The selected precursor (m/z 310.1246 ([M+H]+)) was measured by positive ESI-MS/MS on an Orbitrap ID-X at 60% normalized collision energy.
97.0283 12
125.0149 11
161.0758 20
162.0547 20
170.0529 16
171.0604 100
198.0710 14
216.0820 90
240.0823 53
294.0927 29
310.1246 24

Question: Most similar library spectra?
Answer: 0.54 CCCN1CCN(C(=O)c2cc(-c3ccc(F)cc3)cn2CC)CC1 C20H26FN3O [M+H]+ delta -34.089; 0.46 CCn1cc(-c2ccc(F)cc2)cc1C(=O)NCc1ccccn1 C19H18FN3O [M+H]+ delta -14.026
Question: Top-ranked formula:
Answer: C19H16FNO2
Question: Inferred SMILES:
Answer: CCc1c(O)cc(-c2ccc(F)cc2)n(-c2ccccc2)c1=O
